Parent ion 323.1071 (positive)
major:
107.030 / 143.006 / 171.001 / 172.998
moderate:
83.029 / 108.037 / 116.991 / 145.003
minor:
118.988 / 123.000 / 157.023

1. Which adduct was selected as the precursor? [M+H]+
2. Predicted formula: C15H16ClFN4O
3. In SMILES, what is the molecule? O=C(c1ccc(C)c(Cl)c1F)N1CCCC(n2ccnn2)C1
4. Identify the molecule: 1-(3-chloro-2-fluoro-4-methylbenzoyl)-3-(1H-1,2,3-triazol-1-yl)piperidine
5. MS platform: Bruker timsTOF Pro 2
6. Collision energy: 60 eV
7. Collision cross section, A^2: 172.8
